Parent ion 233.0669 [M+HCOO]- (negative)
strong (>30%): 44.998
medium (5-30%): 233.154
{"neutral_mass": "188.0685", "formula": "C8H12O5", "precursor_ion": "C9H13O7-", "class": "Alcohols and polyols", "groups": "ester, alcohol, methoxy", "smiles": "OC1C(O)C=C(C(=O)OC)CC1O", "name": "Methyl Shikimate", "instrument": "Orbitrap ID-X", "collision_energy": "NCE 30%"}
